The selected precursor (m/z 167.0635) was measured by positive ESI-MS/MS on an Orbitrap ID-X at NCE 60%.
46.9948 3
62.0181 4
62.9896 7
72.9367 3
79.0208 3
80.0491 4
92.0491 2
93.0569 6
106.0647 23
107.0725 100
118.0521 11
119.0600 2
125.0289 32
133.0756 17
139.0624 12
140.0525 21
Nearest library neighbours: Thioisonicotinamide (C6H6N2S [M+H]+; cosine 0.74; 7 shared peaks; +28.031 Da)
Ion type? [M+H]+
Formula: C8H10N2S
Determine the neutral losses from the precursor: H2S (hydrogen sulfide) to 133.0756
Compound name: ethionamide
Proposed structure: CCc1cc(C(=N)S)ccn1
